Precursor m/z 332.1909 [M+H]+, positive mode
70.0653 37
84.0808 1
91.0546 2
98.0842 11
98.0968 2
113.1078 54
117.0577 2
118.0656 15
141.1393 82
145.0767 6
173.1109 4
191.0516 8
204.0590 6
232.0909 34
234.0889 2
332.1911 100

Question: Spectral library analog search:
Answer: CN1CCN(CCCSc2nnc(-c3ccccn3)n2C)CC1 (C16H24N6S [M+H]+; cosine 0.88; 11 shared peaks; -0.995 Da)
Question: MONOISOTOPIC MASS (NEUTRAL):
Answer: 331.1831
Question: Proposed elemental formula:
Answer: C17H25N5S
Question: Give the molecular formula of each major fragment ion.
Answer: 232.0909 C12H14N3S+; 204.0590 C10H10N3S+; 191.0516 C9H9N3S+; 173.1109 C8H17N2S+; 141.1393 C8H17N2+; 113.1078 C6H13N2+; 98.0842 C5H10N2+; 70.0653 C4H8N+
Question: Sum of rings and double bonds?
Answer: 8
Question: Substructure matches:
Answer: tertiary amine, thioether, benzene ring, piperazine
Question: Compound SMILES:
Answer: Cc1ccc(-c2nnc(SCCCN3CCN(C)CC3)[nH]2)cc1
Question: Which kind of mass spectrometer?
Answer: Bruker timsTOF Pro 2
Question: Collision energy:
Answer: stepped 20/40/60 eV
Question: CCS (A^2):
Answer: 175.1
